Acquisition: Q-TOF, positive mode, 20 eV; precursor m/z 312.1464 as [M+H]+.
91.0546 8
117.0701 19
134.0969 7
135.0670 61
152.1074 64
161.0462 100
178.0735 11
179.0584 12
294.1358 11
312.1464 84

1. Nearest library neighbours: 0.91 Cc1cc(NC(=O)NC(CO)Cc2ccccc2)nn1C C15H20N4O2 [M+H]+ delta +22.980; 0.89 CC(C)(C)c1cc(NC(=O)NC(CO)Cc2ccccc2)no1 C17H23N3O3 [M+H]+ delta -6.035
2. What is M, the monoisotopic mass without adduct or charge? 311.1382
3. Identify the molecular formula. C16H17N5O2
4. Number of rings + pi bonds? 11
5. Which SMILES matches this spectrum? O=C(Nc1nc2ccccn2n1)NC(CO)Cc1ccccc1
